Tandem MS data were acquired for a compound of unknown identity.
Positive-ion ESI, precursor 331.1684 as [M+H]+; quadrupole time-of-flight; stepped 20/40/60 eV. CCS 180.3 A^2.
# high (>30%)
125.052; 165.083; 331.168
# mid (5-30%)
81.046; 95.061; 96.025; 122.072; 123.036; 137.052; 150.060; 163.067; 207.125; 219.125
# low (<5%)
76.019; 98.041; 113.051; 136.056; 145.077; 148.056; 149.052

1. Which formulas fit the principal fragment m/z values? 165.083 C9H10FN2+; 125.052 C6H6FN2+; 96.025 C5H3FN+
2. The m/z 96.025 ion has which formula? C5H3FN+
3. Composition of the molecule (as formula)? C16H19FN6O
4. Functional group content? amide; aniline nitrogen; pyridine; pyrrolidine; pyrimidine; aryl fluoride
5. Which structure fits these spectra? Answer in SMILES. C1CN(c2ncccc2F)CC1NC(=O)c1cc(C)nc(NC)n1
